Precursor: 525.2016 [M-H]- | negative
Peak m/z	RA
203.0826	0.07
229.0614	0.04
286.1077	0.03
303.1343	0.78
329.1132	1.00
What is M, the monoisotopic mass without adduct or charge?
526.2104
Formula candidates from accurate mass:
C18H41Cl2N4O7P (-0.2 ppm), C23H43Cl2F3OS2 (+0.8 ppm), C31H30N2O6 (-2.9 ppm); 206 CHNOPSFCl formulas within 5 ppm
Q: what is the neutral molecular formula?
C31H30N2O6
Precursor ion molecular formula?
C31H29N2O6-
Which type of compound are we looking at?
Benzenoids / Fluorenes
Best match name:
Fmoc-D-Trp(Boc)-OH
Candidate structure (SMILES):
CC(C)(C)OC(=O)n1cc(CC(NC(=O)OCC2c3ccccc3-c3ccccc32)C(=O)O)c2ccccc21
Which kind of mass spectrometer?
Orbitrap ID-X
CE:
NCE 20%
